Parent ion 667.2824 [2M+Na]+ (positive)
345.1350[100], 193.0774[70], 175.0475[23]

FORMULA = C15H22N4O2S
PRECURSOR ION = C30H44N8NaO4S2+
SMILES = CC(C)c1cc(NC(=O)NCc2nc(C(C)(C)C)cs2)no1
NAME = 1-[(4-tert-butyl-1,3-thiazol-2-yl)methyl]-3-[5-(propan-2-yl)-1,2-oxazol-3-yl]urea
INSTRUMENT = Bruker timsTOF Pro 2
COLLISION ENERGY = 40 eV
CCS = 273.2
